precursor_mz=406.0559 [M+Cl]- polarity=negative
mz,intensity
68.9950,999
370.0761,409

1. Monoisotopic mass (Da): 371.0857
2. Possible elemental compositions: C25H10FN3 (+1.7 ppm), C13H22FNO6S2 (-2.0 ppm), C17H11F6N3 (+2.1 ppm), C10H19F5N3O2PS (+2.5 ppm); 65 CHNOPSFCl formulas within 5 ppm
3. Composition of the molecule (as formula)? C17H11F6N3
4. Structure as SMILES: FC(F)(F)C1(C(F)(F)F)N=C(c2ccccc2)NC(c2ccccc2)=N1
5. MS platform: Orbitrap ID-X
6. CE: NCE 20/30/60 merged
